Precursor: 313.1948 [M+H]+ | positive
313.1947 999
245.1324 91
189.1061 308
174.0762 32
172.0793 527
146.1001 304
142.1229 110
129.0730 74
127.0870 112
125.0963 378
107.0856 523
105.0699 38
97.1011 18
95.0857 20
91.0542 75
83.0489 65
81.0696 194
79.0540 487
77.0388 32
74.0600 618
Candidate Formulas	C16H28N2O2S (+1.2 ppm), C21H25FO (-4.5 ppm), C13H26F2N2O4 (+4.7 ppm), C8H25ClN10O (-8.4 ppm); 23 CHNOPSFCl formulas within 10 ppm
Formula	C16H28N2O2S
Fragments	189.1061 C8H17N2OS+; 172.0793 C8H14NOS+; 146.1001 C7H16NS+; 125.0963 C8H13O+; 107.0856 C8H11+; 81.0696 C6H9+; 79.0540 C6H7+; 74.0600 C3H8NO+
Smiles	CCSC1CCC(NC(=O)NC2CCOC(C3CC3)C2)C1
Instrument	Bruker timsTOF Pro 2
Collision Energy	20 eV
Ccs	177.4
